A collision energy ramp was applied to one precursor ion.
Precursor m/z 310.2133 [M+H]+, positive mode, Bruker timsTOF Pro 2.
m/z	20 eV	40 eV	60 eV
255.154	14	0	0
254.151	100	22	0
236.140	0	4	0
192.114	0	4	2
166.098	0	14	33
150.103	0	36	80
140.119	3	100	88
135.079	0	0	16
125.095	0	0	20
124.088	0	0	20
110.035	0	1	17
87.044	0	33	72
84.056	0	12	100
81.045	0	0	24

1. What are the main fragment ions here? 254.151 C12H20N3O3+; 166.098 C8H12N3O+; 150.103 C8H12N3+; 140.119 C7H14N3+; 87.044 C4H7O2+
2. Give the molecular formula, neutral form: C16H27N3O3
3. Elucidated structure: C1COCC(C(=O)Nc2cc(C(C)(C)C)nn2C(C)(C)C)O1
